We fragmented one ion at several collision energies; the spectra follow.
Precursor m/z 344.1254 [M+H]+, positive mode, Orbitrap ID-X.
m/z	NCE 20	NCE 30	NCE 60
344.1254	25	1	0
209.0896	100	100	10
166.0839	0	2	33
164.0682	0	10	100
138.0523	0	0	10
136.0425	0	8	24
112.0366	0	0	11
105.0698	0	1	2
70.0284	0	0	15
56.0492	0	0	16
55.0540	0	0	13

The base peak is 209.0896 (C8H12F3N2O+) when the collision energy is low and 164.0682 (C7H9F3N+) when it is high.
- What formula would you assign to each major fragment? 209.0896 C8H12F3N2O+, 166.0839 C7H11F3N+, 164.0682 C7H9F3N+, 138.0523 C5H7F3N+, 136.0425 C4H10NO2S+, 112.0366 C3H5F3N+, 70.0284 C3H4NO+, 56.0492 C3H6N+
- Which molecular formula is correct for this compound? C12H20F3N3O3S
- Molecular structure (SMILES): FC(F)(F)CN1CCC(CNC(=O)N2CCS(=O)(=O)CC2)C1
